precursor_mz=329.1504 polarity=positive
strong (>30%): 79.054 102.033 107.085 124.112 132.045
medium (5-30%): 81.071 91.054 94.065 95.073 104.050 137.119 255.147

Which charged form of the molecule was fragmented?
[M+H]+
So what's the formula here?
C18H20N2O4
Calculated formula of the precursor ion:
C18H21N2O4+
Main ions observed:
255.147 C16H19N2O+; 132.045 C8H6NO+; 124.112 C8H14N+; 107.085 C8H11+; 102.033 C7H4N+; 95.073 C6H9N+; 94.065 C6H8N+; 79.054 C6H7+
Deduced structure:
N#Cc1ccc(OCC(=O)N2C(C(=O)O)CC3CCCCC32)cc1
MS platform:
Bruker timsTOF Pro 2
Which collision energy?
40 eV
CCS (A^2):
255.2
